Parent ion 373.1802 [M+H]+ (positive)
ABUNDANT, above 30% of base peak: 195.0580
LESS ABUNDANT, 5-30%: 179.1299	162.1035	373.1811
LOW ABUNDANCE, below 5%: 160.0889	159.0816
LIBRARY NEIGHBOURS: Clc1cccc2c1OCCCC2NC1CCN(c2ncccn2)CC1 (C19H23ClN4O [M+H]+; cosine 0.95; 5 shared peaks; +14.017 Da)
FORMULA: C20H25ClN4O
FRAGMENTS: 195.0580 C11H12ClO+; 179.1299 C9H15N4+
RDBE: 10
GROUPS: secondary amine; benzene ring; piperidine; pyrimidine; aryl chloride
SMILES: Cc1cc(Cl)c2c(c1)C(NC1CCN(c3ncccn3)CC1)CCCO2
INSTRUMENT: Bruker timsTOF Pro 2
COLLISION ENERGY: 20 eV
CCS: 188.5
